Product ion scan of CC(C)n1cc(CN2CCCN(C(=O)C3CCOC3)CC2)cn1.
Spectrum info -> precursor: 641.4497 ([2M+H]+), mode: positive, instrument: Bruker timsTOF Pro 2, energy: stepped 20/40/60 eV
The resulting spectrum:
81.044 ... 120 "C4H5N2+"
123.092 ... 912 "C7H11N2+"
321.230 ... 999 "C17H29N4O2+"
